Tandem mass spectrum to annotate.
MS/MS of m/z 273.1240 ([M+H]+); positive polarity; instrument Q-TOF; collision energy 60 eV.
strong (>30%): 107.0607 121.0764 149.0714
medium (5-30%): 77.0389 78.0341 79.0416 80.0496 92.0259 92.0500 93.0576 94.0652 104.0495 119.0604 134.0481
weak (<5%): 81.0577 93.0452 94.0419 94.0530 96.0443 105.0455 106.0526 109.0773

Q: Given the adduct [M+H]+, what is the neutral mass? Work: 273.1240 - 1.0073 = 272.1167 Da.
Accurate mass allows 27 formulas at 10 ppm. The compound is C15H16N2O3 (+2.3 ppm, 9 rings plus double bonds).
Here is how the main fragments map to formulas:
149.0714 C8H9N2O+, loss of C7H8O2
134.0481 C7H6N2O+, loss of C8H11O2
121.0764 C7H9N2+, loss of C8H8O3
119.0604 C7H7N2+, loss of C8H10O3
107.0607 C6H7N2+, loss of C9H10O3
80.0496 C5H6N+, loss of C10H11NO3
79.0416 C5H5N+, loss of C10H12NO3
Each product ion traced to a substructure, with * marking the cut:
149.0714 *CC(=O)N(C)c1cccnc1
134.0481 *C(=O)N(C)c1cccnc1
107.0607 *N(C)c1cccnc1
80.0496 *c1cccnc1
Match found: C15H16N2O3 / C(=O)(COc1cccc(OC)c1)N(C)c1cccnc1
